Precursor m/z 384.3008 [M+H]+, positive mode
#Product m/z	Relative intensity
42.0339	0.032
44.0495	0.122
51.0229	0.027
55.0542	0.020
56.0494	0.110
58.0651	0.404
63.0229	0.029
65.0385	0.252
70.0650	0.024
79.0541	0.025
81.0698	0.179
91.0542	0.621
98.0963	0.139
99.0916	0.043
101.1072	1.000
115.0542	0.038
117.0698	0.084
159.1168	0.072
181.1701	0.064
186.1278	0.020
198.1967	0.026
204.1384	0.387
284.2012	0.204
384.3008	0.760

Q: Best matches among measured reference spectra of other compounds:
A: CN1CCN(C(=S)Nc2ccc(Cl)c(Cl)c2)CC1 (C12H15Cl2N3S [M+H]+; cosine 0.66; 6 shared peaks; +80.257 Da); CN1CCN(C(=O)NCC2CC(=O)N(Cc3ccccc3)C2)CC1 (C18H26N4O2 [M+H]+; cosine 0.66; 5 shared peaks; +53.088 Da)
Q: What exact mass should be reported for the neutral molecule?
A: 383.2937
Q: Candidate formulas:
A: C24H37N3O (-0.4 ppm), C19H37F4N3 (+3.0 ppm), C21H38FN3O2 (-3.3 ppm), C17H34FN9 (+3.7 ppm), C22H42NO2P (-4.7 ppm); 7 CHNOPSFCl formulas within 5 ppm
Q: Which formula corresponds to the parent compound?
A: C24H37N3O
Q: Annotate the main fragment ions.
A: 284.2012 C19H26NO+, 204.1384 C13H18NO+, 101.1072 C5H13N2+, 98.0963 C6H12N+, 91.0542 C7H7+, 81.0698 C6H9+, 65.0385 C5H5+, 58.0651 C3H8N+
Q: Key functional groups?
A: amide, tertiary amine, benzene ring, piperazine
Q: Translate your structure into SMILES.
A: CN1CCN(C2CCC(NC(=O)C3CCC(c4ccccc4)CC3)CC2)CC1
Q: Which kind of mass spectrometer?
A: Orbitrap ID-X, MSn scans merged into one pseudo-MS2
Q: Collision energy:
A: stepped or merged NCE 20/40/45/60
